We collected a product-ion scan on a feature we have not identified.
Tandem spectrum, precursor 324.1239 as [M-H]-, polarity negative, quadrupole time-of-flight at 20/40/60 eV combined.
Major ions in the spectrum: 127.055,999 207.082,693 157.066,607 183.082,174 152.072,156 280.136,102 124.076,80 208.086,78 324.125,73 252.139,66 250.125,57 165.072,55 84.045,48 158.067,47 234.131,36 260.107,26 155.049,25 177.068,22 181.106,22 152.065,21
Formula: C19H19NO4
Smiles: c1cc(COC2CN(C(=O)C3(C(=O)O)CC3)C2)c2ccccc2c1
